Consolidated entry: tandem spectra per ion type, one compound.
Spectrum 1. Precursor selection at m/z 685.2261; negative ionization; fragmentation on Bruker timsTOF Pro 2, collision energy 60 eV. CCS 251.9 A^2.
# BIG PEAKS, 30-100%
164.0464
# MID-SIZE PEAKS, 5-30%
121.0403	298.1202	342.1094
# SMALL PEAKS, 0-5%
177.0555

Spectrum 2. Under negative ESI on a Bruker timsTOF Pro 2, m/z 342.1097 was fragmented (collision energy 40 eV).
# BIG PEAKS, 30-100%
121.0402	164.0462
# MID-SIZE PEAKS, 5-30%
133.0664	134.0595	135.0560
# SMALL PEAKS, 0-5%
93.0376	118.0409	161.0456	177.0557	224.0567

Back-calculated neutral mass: 343.1167 from 685.2261 as [2M-H]-, 343.1170 from 342.1097 as [M-H]-.
Formula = C17H17N3O5
Fragments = from the [M-H]- precursor, 164.0462 C7H6N3O2-, 134.0595 C8H8NO-, 133.0664 C9H9O-, 121.0402 C6H5N2O-, 118.0409 C6H4N3-
Smiles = COc1ccc(C(CC(=O)O)NC(=O)c2ccc(C(N)=O)cn2)cc1
